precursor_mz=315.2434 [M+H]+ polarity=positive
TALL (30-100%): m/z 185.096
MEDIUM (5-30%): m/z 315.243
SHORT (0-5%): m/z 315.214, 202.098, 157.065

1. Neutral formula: C20H30N2O
2. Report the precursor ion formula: C20H31N2O+
3. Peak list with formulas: 185.096 C13H13O+
4. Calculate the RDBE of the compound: 7
5. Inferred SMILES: CCOc1ccc2ccccc2c1CNCCCN(CC)CC
6. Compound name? N-[3-(diethylamino)propyl]-N-[(2-ethoxy-1-naphthyl)methyl]amine
7. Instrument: Orbitrap ID-X
8. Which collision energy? NCE 20
